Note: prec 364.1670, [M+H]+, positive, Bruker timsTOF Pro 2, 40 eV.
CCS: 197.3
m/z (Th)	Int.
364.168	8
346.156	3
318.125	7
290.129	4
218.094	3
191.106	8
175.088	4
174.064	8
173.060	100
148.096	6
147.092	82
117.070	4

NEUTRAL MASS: 363.1583
NEUTRAL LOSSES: C3H6O2 (C3H6O2 (methyl acetate or propionic acid)) to 290.129
FORMULA: C21H21N3O3
GROUPS: amide, lactam, benzene ring, pyridine, furan
SMILES: Cc1c(C(=O)NC2CCCN(c3cccnc3)C2=O)oc2c(C)cccc12
